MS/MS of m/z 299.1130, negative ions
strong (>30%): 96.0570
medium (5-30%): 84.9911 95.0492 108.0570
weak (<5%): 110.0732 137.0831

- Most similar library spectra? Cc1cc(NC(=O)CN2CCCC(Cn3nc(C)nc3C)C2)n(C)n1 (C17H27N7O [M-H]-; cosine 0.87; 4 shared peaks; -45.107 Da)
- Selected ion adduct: [M-H]-
- Monoisotopic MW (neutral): 300.1198
- Anyone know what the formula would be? C13H15F3N4O
- Which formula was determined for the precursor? C13H14F3N4O-
- Precursor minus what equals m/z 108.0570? C8H8F3NO
- Title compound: [2-(5-methyl-1H-1,2,4-triazol-3-yl)ethyl]({[3-(trifluoromethoxy)phenyl]methyl})amine
- Canonical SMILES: Cc1nc(CCNCc2cccc(OC(F)(F)F)c2)n[nH]1
- MS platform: Bruker timsTOF Pro 2
- Which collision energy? 40 eV
- CCS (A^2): 169.4
